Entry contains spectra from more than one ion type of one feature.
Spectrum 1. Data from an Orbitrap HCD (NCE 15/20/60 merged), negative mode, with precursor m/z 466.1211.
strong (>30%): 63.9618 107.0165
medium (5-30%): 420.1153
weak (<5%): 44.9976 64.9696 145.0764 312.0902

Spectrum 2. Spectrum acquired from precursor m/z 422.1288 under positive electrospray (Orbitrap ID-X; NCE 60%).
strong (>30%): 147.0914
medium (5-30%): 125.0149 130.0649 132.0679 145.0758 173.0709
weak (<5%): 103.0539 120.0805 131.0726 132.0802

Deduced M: 421.1229 from 466.1211 as [M+HCOO]-, 421.1215 from 422.1288 as [M+H]+.
Q: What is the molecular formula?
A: C20H24ClN3O3S
Q: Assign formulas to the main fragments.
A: from the [M+HCOO]- precursor, 420.1153 C20H23ClN3O3S-, 64.9696 HO2S-, 63.9618 O2S-
Q: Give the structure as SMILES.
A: CCCS(=O)(=O)N1CCCc2cc(NC(=O)NCc3ccc(Cl)cc3)ccc21
